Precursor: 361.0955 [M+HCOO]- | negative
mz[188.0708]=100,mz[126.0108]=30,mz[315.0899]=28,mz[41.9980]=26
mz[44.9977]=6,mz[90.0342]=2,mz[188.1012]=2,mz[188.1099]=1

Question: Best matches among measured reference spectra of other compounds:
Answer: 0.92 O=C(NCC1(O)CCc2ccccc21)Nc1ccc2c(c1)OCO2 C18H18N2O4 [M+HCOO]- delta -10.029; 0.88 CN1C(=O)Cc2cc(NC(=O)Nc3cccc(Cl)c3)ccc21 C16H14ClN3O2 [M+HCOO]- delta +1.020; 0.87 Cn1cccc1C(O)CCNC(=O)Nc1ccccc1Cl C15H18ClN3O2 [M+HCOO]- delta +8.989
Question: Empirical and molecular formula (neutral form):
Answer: C17H17ClN2O2
Question: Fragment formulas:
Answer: 315.0899 C17H16ClN2O2-, 188.0708 C11H10NO2-, 41.9980 CNO-
Question: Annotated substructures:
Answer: alcohol, urea, benzene ring, aryl chloride
Question: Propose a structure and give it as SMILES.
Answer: c1cccc(Cl)c1NC(=O)NCC1(O)CCc2ccccc21
Question: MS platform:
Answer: Orbitrap ID-X
Question: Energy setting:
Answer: stepped or merged NCE 15/20/60
